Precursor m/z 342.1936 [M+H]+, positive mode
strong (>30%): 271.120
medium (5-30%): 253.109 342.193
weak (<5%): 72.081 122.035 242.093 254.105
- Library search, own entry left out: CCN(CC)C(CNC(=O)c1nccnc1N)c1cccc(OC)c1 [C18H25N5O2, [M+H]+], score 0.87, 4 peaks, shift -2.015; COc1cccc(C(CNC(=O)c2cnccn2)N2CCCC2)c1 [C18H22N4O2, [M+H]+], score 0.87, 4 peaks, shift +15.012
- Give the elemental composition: C18H23N5O2
- Formula, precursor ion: C18H24N5O2+
- Annotated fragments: 271.120 C14H15N4O2+, 253.109 C14H13N4O+, 122.035 C5H4N3O+
- Give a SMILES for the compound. c1cnc(C(=O)NCC(c2cccc(OC)c2)N2CCCC2)c(N)n1
- Which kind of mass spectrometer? Bruker timsTOF Pro 2
- CE: 20 eV
- CCS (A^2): 182.5
